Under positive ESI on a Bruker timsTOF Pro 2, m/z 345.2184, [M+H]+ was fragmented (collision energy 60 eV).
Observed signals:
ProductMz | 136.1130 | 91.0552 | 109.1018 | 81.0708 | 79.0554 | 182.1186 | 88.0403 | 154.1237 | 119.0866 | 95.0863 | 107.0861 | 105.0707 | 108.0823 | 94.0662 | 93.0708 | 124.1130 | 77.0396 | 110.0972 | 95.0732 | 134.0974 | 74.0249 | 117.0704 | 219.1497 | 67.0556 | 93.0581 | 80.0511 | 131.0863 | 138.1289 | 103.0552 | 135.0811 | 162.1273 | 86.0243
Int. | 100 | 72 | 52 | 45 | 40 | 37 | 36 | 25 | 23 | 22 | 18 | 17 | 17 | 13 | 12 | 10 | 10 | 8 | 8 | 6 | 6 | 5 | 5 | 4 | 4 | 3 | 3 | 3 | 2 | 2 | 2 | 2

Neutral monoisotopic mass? 344.2100. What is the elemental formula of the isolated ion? C20H29N2O3+. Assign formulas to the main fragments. 136.1130 C9H14N+; 109.1018 C8H13+; 91.0552 C7H7+. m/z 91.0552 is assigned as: C7H7+. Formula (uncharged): C20H28N2O3. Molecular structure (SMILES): O=C(CN1C(C(=O)O)CC2CCCCC21)NCCCc1ccccc1.
